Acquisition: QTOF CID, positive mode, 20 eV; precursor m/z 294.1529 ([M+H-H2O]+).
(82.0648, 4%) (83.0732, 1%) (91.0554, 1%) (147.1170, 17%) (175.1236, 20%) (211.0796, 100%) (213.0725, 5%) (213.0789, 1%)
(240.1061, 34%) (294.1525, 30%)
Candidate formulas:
C14H19F2N5O (+1.4 ppm), C16H25NO3S (+2.2 ppm), C12H24F2N3O2P (-4.0 ppm), C11H26ClN5OS (+4.9 ppm), C14H22FN5S (-5.8 ppm); 23 CHNOPSFCl formulas within 10 ppm
What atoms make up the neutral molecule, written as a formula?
C16H25NO3S
Known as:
1-[4-(3-methylbutyl)benzenesulfonyl]piperidin-4-ol
Enter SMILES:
CC(C)CCc1ccc(S(=O)(=O)N2CCC(O)CC2)cc1
